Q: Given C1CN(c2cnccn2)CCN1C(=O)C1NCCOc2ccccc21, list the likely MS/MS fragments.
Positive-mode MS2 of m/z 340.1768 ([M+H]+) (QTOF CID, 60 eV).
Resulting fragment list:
77.039 14
91.055 19
93.070 4
103.054 20
107.049 4
118.066 5
119.050 7
120.044 7
120.049 2
120.081 6
121.065 10
122.074 3
131.050 19
133.054 5
146.061 5
148.076 100
Collision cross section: 263.6
